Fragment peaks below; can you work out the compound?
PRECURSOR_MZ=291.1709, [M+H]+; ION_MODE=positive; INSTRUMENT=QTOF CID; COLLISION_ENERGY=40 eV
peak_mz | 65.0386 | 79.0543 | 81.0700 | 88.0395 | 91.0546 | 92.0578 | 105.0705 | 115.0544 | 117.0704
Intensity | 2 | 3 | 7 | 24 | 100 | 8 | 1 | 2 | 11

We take [M+H]+, so the intact neutral weighs 291.1709 - 1.0073 = 290.1636 Da.
Within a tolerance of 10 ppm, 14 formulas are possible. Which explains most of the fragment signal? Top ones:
C9H22N8OS -0.4 ppm, 92%
C16H22N2O3 +2.0 ppm, 100%
C10H23N6O2P +5.6 ppm, 92%
C14H19FN6 -6.5 ppm, 79%
C9H19FN8O2 +7.3 ppm, 92%
Fragment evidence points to C16H22N2O3; deviation +2.0 ppm, 7 rings plus double bonds.
Fragment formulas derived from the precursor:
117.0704 C9H9+, loss of C7H14N2O3
91.0546 C7H7+, loss of C9H16N2O3; benzyl/tropylium
88.0395 C3H6NO2+, loss of C13H17NO
81.0700 C6H9+, loss of C10H14N2O3
So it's COC(=O)NCC(=O)NCC1(Cc2ccccc2)CCC1, which fits C16H22N2O3.
